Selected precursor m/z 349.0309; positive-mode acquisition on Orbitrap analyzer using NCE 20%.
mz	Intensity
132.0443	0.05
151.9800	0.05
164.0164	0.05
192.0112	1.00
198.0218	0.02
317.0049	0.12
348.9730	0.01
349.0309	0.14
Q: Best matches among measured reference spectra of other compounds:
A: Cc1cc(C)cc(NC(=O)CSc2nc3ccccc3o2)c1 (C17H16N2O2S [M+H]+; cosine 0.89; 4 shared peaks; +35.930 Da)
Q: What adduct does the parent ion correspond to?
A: [M+H]+
Q: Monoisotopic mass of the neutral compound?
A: 348.0238
Q: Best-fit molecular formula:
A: C15H12N2O4S2
Q: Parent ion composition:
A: C15H13N2O4S2+
Q: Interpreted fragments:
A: 317.0049 C14H9N2O3S2+; 192.0112 C9H6NO2S+; 164.0164 C8H6NOS+
Q: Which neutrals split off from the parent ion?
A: CH4O (methanol) to 317.0049
Q: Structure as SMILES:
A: COC(=O)c1sccc1NC(=O)CSc1nc2ccccc2o1
